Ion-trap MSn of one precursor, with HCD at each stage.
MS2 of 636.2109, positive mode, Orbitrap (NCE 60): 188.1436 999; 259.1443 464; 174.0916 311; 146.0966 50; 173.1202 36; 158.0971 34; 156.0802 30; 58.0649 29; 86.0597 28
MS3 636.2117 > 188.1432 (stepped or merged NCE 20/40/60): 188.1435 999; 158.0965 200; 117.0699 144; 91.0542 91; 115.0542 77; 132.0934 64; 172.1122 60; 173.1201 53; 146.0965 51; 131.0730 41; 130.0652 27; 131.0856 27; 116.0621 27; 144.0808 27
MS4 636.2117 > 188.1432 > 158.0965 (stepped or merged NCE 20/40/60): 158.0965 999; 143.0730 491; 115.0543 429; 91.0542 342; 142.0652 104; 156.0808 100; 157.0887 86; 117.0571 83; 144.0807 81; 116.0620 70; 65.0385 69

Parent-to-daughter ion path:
C29H33F3N5O6S+ -(C16H15F3N4O6S)-> C13H18N+ -(C2H6)-> C11H12N+
{"adduct": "[M+H]+", "formula": "C29H32F3N5O6S", "smiles": "Cc1cc(N2C(=O)NC(=O)C2(C)C)cc(C)c1CCS(=O)(=O)N1CCC2(CC1)N=C(c1ccc(OC(F)(F)F)cc1)NC2=O"}
